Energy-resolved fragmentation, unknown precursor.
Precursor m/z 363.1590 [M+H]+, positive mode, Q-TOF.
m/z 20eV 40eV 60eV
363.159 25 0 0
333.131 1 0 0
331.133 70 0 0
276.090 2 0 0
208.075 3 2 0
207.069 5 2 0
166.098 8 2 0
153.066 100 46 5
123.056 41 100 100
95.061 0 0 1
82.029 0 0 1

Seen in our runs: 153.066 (C7H9N2O2+) tops the low-energy scan, 123.056 (C6H7N2O+) tops the high-energy scan.
FRAGMENTS: 331.133 C17H20ClN4O+; 153.066 C7H9N2O2+; 123.056 C6H7N2O+
FORMULA: C18H23ClN4O2
SMILES: COCc1nn(C)cc1C(=O)N1CCCN(c2ccccc2Cl)CC1
